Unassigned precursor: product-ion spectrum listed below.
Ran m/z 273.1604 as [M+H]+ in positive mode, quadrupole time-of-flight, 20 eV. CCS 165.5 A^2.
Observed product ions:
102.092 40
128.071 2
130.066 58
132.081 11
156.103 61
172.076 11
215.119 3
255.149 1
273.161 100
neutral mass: 272.1525
fragments: 172.076 C11H10NO+, 156.103 C8H14NO2+, 132.081 C9H10N+, 130.066 C9H8N+, 102.092 C5H12NO+
formula: C16H20N2O2
rdbe: 8
groups: amide, benzene ring, indole, morpholine
smiles: C1COC(C)CN1C(=O)CCn1ccc2ccccc21
